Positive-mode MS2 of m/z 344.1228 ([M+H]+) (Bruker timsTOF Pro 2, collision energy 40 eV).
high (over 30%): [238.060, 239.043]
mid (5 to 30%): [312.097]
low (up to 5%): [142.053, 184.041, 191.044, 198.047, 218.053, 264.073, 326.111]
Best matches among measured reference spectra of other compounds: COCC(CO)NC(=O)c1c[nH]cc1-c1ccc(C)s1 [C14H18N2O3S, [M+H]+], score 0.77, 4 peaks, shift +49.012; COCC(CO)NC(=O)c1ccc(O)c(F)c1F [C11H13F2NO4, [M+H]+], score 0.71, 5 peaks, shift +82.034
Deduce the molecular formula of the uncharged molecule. C15H16F3N3O3
Which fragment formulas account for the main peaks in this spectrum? 312.097 C14H13F3N3O2+; 239.043 C11H6F3N2O+; 238.060 C11H7F3N3+
Which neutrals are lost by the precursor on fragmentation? CH4O (methanol) to 312.097
Compound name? N-(1-hydroxy-3-methoxypropan-2-yl)-1-[3-(trifluoromethyl)phenyl]-1H-pyrazole-3-carboxamide
Proposed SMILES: COCC(CO)NC(=O)c1ccn(-c2cccc(C(F)(F)F)c2)n1
